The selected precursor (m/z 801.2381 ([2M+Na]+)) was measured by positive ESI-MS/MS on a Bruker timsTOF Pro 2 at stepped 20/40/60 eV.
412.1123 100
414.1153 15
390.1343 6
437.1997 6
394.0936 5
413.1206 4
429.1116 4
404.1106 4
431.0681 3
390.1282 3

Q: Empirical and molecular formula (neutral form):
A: C19H23N3O2S2
Q: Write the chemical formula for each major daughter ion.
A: 412.1123 C19H23N3NaO2S2+
